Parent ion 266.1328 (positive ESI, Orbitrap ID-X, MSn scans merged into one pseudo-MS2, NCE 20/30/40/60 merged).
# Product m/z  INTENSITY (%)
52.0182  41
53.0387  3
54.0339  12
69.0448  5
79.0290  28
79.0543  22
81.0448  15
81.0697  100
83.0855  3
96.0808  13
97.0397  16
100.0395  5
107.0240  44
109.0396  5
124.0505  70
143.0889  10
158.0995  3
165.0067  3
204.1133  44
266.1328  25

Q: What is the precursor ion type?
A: [M+H]+
Q: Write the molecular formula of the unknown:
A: C13H19N3OS
Q: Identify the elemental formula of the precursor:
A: C13H20N3OS+
Q: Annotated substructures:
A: amide, thioether, pyrimidine
Q: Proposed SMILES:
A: CCSC1CCCC(NC(=O)c2cncnc2)C1
